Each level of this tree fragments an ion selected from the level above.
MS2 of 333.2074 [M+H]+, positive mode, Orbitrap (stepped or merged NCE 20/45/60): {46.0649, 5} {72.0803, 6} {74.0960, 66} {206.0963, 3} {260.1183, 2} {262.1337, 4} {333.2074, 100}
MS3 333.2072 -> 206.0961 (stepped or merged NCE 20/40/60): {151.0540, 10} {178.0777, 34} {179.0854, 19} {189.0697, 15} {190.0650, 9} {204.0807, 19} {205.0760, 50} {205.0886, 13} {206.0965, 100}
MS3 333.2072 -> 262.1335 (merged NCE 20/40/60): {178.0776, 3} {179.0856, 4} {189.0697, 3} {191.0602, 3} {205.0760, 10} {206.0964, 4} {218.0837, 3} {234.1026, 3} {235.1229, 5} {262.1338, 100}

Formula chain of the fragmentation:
C21H25N4+ -(C6H13N3)-> C15H12N+
C21H25N4+ -(C4H9N)-> C17H16N3+
- Molecular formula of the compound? C21H24N4
- Which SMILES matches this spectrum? CCN(C=Nc1nc2c(c(-c3ccccc3)c1C#N)CCCC2)CC
